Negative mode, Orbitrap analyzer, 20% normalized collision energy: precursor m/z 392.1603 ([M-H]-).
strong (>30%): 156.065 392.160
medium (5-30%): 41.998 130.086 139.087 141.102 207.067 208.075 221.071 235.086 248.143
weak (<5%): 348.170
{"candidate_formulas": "C13H29ClFN3O7 (-0.6 ppm), C12H21F2N9O4 (-2.2 ppm), C22H23N3O4 (-3.3 ppm), C11H29Cl2N7O4 (+4.5 ppm); 52 CHNOPSFCl formulas within 5 ppm", "formula": "C22H23N3O4", "fragments": "235.086 C15H11N2O-; 221.071 C14H9N2O-; 156.065 C7H10NO3-; 130.086 C6H12NO2-; 41.998 CNO-", "smiles": "CC(C)CC(NC(=O)Cn1nc(-c2cccc3ccccc23)ccc1=O)C(=O)O"}
